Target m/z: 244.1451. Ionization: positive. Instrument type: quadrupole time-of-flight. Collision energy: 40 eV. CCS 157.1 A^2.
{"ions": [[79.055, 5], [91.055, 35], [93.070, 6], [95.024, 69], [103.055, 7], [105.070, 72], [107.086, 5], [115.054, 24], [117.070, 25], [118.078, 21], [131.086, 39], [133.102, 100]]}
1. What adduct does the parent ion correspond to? [M+H]+
2. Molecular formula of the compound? C14H17N3O
3. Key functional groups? amide; benzene ring; pyrazole
4. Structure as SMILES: Cc1cc(C)cc(CCNC(=O)c2cc[nH]n2)c1
5. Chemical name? N-[2-(3,5-dimethylphenyl)ethyl]-1H-pyrazole-3-carboxamide
